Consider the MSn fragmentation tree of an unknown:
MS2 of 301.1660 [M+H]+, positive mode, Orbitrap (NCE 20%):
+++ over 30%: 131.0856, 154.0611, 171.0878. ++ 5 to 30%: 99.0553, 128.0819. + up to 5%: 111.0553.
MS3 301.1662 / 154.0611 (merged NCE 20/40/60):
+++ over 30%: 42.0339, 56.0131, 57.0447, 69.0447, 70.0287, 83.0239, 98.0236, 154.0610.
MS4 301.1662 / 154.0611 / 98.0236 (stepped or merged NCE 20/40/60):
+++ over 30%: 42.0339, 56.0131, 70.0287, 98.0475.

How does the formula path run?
C16H21N4O2+, minus C10H13N gives C6H8N3O2+, minus C2H4N2 gives C4H4NO2+
{"formula": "C16H20N4O2", "smiles": "Cc1noc(CCNC(=O)NC2CCCc3ccccc32)n1"}
